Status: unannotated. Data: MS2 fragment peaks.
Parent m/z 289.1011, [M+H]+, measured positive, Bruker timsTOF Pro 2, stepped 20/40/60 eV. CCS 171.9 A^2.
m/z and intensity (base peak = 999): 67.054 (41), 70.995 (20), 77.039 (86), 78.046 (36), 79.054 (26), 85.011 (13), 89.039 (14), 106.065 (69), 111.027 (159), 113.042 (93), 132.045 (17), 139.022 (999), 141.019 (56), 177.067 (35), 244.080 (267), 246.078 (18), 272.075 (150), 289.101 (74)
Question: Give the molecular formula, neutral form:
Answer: C15H16N2O2S
Question: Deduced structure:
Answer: Cc1cc(C(=O)Nc2ccc(CC(N)=O)cc2)c(C)s1
Question: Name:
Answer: N-[4-(carbamoylmethyl)phenyl]-2,5-dimethylthiophene-3-carboxamide
